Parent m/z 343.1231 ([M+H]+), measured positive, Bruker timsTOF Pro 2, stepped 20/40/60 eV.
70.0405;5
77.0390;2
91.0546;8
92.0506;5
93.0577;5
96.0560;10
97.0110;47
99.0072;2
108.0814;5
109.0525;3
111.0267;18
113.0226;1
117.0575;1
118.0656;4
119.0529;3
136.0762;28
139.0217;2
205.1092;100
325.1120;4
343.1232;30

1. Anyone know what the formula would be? C17H18N4O2S
2. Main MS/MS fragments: 205.1092 C10H13N4O+; 136.0762 C8H10NO+; 97.0110 C5H5S+
3. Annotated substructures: amide; benzene ring; thiophene
4. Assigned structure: O=C(CCc1ccsc1)Nc1cccc(OCCn2cncn2)c1
